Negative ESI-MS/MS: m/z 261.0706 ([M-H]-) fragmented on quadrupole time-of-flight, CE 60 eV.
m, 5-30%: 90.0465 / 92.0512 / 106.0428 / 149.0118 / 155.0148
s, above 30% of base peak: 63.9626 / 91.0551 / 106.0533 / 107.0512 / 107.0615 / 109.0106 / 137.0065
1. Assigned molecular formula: C13H14N2O2S
2. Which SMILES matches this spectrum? Cc1ccncc1NS(=O)(=O)c1ccccc1C
3. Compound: 2-methyl-N-(4-methylpyridin-3-yl)benzene-1-sulfonamide
